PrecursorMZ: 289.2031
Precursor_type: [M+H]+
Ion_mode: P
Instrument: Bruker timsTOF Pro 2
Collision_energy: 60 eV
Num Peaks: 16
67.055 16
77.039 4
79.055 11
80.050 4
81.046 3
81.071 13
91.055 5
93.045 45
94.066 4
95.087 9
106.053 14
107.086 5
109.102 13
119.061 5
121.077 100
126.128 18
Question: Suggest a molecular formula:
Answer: C16H24N4O
Question: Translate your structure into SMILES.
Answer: Cc1nccnc1CCNC(=O)N1CC2CCCCC2C1
